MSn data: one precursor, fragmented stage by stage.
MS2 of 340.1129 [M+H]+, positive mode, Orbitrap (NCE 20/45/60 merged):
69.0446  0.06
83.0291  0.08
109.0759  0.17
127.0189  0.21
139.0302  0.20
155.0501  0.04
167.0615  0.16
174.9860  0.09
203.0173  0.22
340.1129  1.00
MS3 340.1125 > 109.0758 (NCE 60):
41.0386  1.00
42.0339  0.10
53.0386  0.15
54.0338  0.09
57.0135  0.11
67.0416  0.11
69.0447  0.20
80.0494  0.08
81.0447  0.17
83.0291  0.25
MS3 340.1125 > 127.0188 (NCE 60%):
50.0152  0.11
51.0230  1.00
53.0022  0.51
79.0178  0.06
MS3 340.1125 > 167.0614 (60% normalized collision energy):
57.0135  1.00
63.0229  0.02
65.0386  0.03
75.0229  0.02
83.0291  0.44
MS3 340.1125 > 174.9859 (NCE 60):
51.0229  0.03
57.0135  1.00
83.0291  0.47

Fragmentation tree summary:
C15H19FN3O3S+ -(C9H10FNO3S)-> C6H9N2+
C15H19FN3O3S+ -(C9H15N3)-> C6H4FO3S+
FORMULA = C15H18FN3O3S
SMILES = CCOc1ccc(S(=O)(=O)N2CC(Cn3ccnc3)C2)cc1F
